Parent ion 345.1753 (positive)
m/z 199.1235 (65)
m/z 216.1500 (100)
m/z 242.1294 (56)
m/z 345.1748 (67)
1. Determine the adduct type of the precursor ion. [M+H]+
2. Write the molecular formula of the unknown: C18H24N4OS
3. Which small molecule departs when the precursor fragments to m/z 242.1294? C4H9NS
4. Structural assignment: O=C(NCc1nccn1CCCc1ccccc1)NCC1CSC1
5. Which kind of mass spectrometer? Bruker timsTOF Pro 2
6. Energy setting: 20 eV
7. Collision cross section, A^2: 182.9
